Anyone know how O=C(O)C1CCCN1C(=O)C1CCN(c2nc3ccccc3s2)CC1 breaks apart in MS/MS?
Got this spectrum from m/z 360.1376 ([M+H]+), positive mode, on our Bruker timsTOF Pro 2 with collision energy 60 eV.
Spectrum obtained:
idx	Ion m/z	height [%]	ion
1	109.011	6
2	135.014	4	C7H5NS+
3	136.022	16	C7H6NS+
4	149.030	6
5	161.017	3	C8H5N2S+
6	162.037	4	C9H8NS+
7	163.033	100	C8H7N2S+
8	166.122	3	C10H16NO+
9	188.042	3
10	189.049	40	C10H9N2S+
11	201.050	5	C11H9N2S+
12	215.064	3	C12H11N2S+
13	216.072	3	C12H12N2S+
14	217.080	8	C12H13N2S+
CCS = 175.1
